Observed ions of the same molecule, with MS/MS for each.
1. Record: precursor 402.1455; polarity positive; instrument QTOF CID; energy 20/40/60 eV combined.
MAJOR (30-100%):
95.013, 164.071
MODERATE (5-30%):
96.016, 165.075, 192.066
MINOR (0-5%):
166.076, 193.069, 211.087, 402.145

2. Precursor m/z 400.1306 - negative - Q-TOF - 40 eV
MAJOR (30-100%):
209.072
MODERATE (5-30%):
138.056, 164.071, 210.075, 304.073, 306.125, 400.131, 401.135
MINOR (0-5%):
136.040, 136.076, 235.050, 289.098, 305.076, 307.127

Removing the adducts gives 401.1382 from 402.1455 as [M+H]+; 401.1379 from 400.1306 as [M-H]-.
1. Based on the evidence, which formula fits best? C23H19N3O4
2. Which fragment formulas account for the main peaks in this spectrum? from the [M+H]+ precursor, 211.087 C13H11N2O+, 192.066 C10H10NO3+, 164.071 C9H10NO2+, 95.013 C5H3O2+
3. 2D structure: O=C(Nc1ccc(-c2nc3ccccc3o2)cc1)C1CCCN1C(=O)c1ccco1
4. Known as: (2S)-N-[4-(1,3-benzoxazol-2-yl)phenyl]-1-(furan-2-carbonyl)pyrrolidine-2-carboxamide
